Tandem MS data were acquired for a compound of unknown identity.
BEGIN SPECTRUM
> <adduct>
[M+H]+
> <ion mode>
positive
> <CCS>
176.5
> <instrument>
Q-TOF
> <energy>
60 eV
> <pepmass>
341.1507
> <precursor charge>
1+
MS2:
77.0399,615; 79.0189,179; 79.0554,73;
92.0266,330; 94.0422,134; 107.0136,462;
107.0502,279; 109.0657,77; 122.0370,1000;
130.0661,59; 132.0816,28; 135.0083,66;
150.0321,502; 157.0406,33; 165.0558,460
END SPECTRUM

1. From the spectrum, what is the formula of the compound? C19H20N2O4
2. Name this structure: 1-(2,5-dimethoxybenzoyl)-1,2,3,4-tetrahydroquinoline-5-carboxamide
3. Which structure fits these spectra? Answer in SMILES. COc1ccc(OC)c(C(=O)N2CCCc3c(C(N)=O)cccc32)c1
